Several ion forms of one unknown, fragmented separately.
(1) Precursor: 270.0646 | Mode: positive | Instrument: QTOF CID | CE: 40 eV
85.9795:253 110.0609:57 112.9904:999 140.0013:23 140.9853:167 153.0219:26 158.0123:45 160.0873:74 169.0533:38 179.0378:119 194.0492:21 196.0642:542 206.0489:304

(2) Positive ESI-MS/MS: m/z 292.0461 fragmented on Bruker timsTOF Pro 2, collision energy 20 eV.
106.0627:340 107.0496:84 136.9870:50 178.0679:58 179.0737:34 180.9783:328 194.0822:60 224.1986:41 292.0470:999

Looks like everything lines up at 269.0573 from 270.0646 as [M+H]+; 269.0569 from 292.0461 as [M+Na]+ neutral.
Predicted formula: C11H12ClN3O3
List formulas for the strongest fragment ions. from the [M+Na]+ precursor, 136.9870 C4H3ClN2Na+, 106.0627 C5H9NNa+
Identified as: 1-(5-chloropyrimidine-4-amido)cyclopentane-1-carboxylic acid
Q: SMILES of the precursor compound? Clc1cncnc1C(=O)NC1(C(=O)O)CCCC1
